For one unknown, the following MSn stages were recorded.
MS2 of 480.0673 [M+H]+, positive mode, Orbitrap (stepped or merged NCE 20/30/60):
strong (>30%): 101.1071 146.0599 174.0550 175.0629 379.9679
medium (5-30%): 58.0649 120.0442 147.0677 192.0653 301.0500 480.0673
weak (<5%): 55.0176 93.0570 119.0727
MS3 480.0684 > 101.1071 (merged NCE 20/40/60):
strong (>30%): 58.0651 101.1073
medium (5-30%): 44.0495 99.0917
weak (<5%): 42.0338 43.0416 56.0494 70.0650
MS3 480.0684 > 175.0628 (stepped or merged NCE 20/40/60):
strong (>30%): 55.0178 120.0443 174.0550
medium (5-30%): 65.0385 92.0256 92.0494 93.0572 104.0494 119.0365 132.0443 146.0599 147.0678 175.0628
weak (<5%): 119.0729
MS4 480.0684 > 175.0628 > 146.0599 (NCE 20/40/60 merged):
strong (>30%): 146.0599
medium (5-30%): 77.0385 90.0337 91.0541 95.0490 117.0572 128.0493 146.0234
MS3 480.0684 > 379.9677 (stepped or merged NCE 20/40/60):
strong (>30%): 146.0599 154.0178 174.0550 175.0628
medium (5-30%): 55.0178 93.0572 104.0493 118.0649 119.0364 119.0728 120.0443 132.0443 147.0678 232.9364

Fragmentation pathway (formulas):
C21H24BrClN3O3+ -(C16H11BrClNO3)-> C5H13N2+
C21H24BrClN3O3+ -(C5H12N2)-> C16H12BrClNO3+
What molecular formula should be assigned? C21H23BrClN3O3
Connectivity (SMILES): CC(Oc1ccc(Cl)cc1Br)C(=O)Nc1ccccc1C(=O)N1CCN(C)CC1
Name: 2-(2-bromo-4-chlorophenoxy)-N-{2-[(4-methyl-1-piperazinyl)carbonyl]phenyl}propanamide
